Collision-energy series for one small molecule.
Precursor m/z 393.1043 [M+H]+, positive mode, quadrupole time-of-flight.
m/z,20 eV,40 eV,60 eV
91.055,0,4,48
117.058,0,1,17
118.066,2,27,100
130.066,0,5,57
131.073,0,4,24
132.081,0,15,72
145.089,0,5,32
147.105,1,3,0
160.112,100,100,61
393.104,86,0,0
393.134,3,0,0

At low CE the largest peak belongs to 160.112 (C11H14N+); by high CE, 118.066 (C8H8N+) is largest.
Give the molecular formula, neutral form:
C19H21ClN2O3S
In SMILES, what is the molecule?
CC1CCc2ccccc2N1CC(=O)Nc1cc(S(C)(=O)=O)ccc1Cl
